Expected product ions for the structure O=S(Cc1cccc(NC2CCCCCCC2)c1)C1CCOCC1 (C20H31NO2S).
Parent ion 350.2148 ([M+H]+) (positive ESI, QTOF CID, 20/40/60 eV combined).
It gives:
69.070 3 C5H9+
77.039 4 C6H5+
79.055 4 C6H7+
90.047 3 C7H6+
106.066 100 C7H8N+
216.175 3 C15H22N+
217.183 13 C15H23N+
240.106 32 C12H18NO2S+
Ion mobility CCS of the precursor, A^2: 191.9
